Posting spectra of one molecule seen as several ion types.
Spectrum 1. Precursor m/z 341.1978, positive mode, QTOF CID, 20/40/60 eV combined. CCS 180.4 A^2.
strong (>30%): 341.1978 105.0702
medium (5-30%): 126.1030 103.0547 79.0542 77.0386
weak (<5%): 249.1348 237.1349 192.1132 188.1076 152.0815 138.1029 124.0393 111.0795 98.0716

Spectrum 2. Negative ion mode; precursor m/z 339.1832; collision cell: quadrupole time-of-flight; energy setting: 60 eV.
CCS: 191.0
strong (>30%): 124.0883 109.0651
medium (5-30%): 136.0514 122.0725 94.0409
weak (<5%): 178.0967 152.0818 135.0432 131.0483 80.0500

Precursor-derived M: 340.1905 from 341.1978 as [M+H]+; 340.1905 from 339.1832 as [M-H]-.
What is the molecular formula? C19H24N4O2. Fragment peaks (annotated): from the [M-H]- precursor, 178.0967 C9H12N3O-, 136.0514 C6H6N3O-, 124.0883 C6H10N3-, 122.0725 C6H8N3-, 94.0409 C4H4N3-. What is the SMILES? C1CC(=O)N(Cc2ccc(C)cc2)C1C(=O)Nc1cc(CC)nn1C.
